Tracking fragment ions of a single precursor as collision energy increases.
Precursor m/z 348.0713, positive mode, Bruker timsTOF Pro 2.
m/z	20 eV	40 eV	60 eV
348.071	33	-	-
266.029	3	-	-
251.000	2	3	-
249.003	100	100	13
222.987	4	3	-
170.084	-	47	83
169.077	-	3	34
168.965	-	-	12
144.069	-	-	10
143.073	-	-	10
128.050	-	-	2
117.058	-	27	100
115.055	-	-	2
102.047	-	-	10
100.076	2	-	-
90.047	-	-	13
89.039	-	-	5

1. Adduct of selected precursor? [M+H]+
2. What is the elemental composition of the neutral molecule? C16H18BrN3O
3. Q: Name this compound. N-{1-[4-(4-bromophenyl)-1H-imidazol-2-yl]ethyl}pent-4-enamide
4. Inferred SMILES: C=CCCC(=O)NC(C)c1nc(-c2ccc(Br)cc2)c[nH]1
